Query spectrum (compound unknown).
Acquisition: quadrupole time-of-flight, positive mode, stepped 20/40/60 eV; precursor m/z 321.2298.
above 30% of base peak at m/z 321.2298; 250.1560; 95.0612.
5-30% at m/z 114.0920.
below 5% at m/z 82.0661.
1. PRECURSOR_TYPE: [M+H]+
2. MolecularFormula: C17H28N4O2
3. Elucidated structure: COC1CC(CN2CCCC2)N(C(=O)CCc2cnn(C)c2)C1
4. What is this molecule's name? 1-[(2S,4S)-4-methoxy-2-[(pyrrolidin-1-yl)methyl]pyrrolidin-1-yl]-3-(1-methyl-1H-pyrazol-4-yl)propan-1-one
